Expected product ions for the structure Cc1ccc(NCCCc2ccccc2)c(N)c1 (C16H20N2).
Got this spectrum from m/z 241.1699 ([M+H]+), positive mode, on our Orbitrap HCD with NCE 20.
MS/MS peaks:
strong (>30%): 122.0835 [C7H10N2+] 241.1701 [C16H21N2+]
medium (5-30%): 91.0539 [C7H7+] 123.0913 [C7H11N2+]
weak (<5%): 106.0648 [C7H8N+] 119.0851 [C9H11+] 120.0804 [C8H10N+] 121.0758 [C7H9N2+] 224.1436 [C16H18N+]
